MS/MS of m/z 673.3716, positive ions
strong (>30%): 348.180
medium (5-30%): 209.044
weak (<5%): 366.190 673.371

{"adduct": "[2M+Na]+", "formula": "C18H23N5O", "smiles": "CC(C)C1N(C(=O)Nc2ccc(-n3cccn3)nc2)CC12CCC2", "instrument": "Bruker timsTOF Pro 2", "collision_energy": "stepped 20/40/60 eV", "ccs": "262.9"}
